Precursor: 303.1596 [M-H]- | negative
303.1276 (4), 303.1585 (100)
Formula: C18H24O4
Instrument: Orbitrap ID-X
Collision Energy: NCE 20%
